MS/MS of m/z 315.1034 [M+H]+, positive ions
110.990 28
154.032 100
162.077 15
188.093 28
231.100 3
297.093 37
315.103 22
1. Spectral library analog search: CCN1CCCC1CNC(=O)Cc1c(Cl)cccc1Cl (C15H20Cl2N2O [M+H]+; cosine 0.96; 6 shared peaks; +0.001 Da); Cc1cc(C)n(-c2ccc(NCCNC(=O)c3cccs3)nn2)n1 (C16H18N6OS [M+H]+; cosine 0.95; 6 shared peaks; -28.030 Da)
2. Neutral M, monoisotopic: 314.0950
3. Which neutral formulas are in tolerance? C11H21ClFN2O3P (-0.4 ppm), C11H12F6N4 (-1.6 ppm), C11H23O6PS (+2.6 ppm), C10H16F6O4 (+2.7 ppm), C14H14N6OS (+3.6 ppm); 30 CHNOPSFCl formulas within 5 ppm
4. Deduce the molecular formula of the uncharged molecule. C14H14N6OS
5. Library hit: N-(2-((6-(1H-pyrazol-1-yl)pyridazin-3-yl)amino)ethyl)thiophene-2-carboxamide
6. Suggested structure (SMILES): O=C(NCCNc1ccc(-n2cccn2)nn1)c1cccs1
7. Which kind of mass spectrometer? Orbitrap ID-X
8. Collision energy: NCE 30
